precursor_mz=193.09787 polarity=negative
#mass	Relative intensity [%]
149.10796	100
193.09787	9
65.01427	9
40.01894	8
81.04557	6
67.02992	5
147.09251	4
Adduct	[M-H]-
Neutral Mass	194.1055
Formula	C10H14N2O2
Rdbe	5
Groups	carboxylic acid, pyrazole
Name	3-cyclohexyl-1H-pyrazole-5-carboxylic acid
Smiles	O=C(O)c1cc(C2CCCCC2)[nH]n1
Instrument	Orbitrap ID-X, MSn scans merged into one pseudo-MS2
Collision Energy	stepped or merged NCE 20/30/40/60
